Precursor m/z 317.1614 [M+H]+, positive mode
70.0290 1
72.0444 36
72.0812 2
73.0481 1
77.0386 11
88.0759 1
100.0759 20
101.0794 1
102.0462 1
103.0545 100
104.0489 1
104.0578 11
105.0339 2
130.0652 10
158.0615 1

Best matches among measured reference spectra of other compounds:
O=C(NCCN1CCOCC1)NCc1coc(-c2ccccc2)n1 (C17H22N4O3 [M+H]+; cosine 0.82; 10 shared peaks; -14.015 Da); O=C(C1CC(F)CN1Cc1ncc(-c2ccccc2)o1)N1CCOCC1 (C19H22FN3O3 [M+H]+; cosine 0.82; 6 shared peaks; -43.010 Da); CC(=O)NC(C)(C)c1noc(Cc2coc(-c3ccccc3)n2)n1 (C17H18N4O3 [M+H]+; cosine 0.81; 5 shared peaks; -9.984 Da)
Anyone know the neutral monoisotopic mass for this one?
316.1535
Give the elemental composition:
C16H20N4O3
What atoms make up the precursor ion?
C16H21N4O3+
Key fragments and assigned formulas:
130.0652 C9H8N+; 100.0759 C5H10NO+; 77.0386 C6H5+; 72.0444 C3H6NO+
Fingerprint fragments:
77.0386 = phenyl
Putative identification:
N,N-dimethyl-3-({[(2-phenyl-1,3-oxazol-4-yl)methyl]carbamoyl}amino)propanamide
Write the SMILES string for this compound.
CN(C)C(=O)CCNC(=O)NCc1coc(-c2ccccc2)n1
MS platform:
Bruker timsTOF Pro 2
Energy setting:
60 eV
CCS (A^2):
175.8
